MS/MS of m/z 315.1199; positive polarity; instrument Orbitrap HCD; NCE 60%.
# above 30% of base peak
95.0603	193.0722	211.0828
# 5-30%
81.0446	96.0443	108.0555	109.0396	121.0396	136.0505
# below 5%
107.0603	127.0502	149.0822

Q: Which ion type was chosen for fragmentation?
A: [M+H]+
Q: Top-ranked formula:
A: C14H14N6O3
Q: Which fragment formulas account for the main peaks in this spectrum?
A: 193.0722 C8H9N4O2+, 149.0822 C7H9N4+, 121.0396 C6H5N2O+, 95.0603 C5H7N2+
Q: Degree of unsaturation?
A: 11
Q: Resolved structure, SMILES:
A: Cn1c(=O)c2c(ncn2CC(=O)Nc2ccncc2)n(C)c1=O
